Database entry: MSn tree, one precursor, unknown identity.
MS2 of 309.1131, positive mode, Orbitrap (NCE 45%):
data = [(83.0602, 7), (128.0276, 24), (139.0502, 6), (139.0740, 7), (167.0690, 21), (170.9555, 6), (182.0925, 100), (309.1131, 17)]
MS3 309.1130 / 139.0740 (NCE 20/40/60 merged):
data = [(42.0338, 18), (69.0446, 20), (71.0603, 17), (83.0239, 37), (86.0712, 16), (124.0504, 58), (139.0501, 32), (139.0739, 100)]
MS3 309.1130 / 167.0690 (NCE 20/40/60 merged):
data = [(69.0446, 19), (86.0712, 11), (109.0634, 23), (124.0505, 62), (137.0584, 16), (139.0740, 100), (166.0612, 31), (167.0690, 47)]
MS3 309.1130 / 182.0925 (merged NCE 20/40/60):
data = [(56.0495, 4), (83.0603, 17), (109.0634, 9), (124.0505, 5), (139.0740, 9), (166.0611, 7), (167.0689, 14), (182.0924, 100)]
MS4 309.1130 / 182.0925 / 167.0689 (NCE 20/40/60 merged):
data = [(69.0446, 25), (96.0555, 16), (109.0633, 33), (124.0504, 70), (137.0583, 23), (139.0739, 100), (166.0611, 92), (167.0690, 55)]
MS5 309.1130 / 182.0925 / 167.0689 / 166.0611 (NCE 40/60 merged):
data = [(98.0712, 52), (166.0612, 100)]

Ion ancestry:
C12H17N6O2S+, minus C6H8N3OS gives C6H9N3O+
C12H17N6O2S+, minus C5H8N3S gives C7H9N3O2+
C12H17N6O2S+, minus C4H5N3S gives C8H12N3O2+, minus CH3 gives C7H9N3O2+, minus H gives C7H8N3O2+
1. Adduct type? [M+H]+
2. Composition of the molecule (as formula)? C12H16N6O2S
3. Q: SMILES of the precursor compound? COc1cc(OC)nc(N2CCN(c3cnsn3)CC2)n1
